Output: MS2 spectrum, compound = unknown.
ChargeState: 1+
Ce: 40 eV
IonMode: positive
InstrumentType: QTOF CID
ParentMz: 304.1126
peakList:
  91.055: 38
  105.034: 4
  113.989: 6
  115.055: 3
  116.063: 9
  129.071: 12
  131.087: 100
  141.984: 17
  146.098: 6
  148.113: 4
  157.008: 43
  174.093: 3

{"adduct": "[M+H]+", "formula": "C15H17N3O2S", "smiles": "COc1cnc(NC(=O)N2CCC(c3ccccc3)C2)s1"}
